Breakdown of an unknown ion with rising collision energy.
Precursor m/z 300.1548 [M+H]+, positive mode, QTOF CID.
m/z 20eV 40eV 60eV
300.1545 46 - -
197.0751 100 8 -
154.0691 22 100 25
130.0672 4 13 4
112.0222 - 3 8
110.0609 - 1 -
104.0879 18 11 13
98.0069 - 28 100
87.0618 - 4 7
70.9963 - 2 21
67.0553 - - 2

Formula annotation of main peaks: 197.0751 C9H13N2OS+, 154.0691 C8H12NS+, 130.0672 C6H9FNO+, 104.0879 C5H11FN+
What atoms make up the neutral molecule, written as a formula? C14H22FN3OS
2D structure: CC(C)(C)c1nc(CNC(=O)N2CCCC2CF)cs1
Structure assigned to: N-[(2-tert-butyl-1,3-thiazol-4-yl)methyl]-2-(fluoromethyl)pyrrolidine-1-carboxamide
